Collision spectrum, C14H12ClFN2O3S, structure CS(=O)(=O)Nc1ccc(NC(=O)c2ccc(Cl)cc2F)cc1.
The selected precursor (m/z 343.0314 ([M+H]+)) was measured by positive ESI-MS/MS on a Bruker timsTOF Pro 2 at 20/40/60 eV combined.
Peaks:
108.9844 3% "C6H2Cl+" / 109.0399 20% / 128.9907 16% "C6H3ClF+" / 156.9859 100% / 263.0392 23% "C13H9ClFN2O+"
343.0320 21% "C14H13ClFN2O3S+"
Collision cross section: 180.5
